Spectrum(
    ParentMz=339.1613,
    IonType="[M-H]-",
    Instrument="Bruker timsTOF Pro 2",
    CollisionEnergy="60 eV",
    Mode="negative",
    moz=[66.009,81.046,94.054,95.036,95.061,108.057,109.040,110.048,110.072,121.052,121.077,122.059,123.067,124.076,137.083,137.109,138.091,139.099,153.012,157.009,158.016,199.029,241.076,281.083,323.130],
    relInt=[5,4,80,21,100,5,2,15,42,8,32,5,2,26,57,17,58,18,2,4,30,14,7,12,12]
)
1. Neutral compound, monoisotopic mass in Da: 340.1681
2. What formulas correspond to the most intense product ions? 139.099 C6H11N4-, 137.109 C8H13N2-, 137.083 C6H9N4-, 121.077 C7H9N2-, 110.072 C5H8N3-, 95.061 C5H7N2-, 95.036 C3H3N4-, 94.054 C5H6N2-
3. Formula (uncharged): C14H24N6O2S
4. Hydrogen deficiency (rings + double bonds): 6
5. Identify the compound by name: 3,5-dimethyl-N-[1-methyl-3-(propan-2-yl)-1H-1,2,4-triazol-5-yl]-1-(propan-2-yl)-1H-pyrazole-4-sulfonamide
6. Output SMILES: c1(C)nn(C(C)C)c(C)c1S(=O)(=O)Nc1nc(C(C)C)nn1C
